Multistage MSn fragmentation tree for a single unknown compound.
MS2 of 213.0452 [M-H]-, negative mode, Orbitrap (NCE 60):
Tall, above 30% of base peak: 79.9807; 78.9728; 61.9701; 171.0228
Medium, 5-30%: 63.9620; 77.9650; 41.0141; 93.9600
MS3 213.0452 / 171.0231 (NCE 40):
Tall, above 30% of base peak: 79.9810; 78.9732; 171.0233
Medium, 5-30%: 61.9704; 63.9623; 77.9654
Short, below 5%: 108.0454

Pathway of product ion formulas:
C7H9N4O2S-, minus CH2N2 gives C6H7N2O2S-
Composition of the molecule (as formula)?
C7H10N4O2S
Which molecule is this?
sulfaguanidine
Predicted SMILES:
NC(N)=NS(=O)(=O)c1ccc(N)cc1
